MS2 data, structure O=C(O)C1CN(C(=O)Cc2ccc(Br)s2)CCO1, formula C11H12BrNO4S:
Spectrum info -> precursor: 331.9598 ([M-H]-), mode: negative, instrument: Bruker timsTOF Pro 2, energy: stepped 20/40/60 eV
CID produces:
MID (5 to 30%): m/z 78.918 [Br-]; 200.902 [C6H2BrOS-]; 331.958 [C11H11BrNO4S-]
HIGH (over 30%): m/z 130.051 [C5H8NO3-]
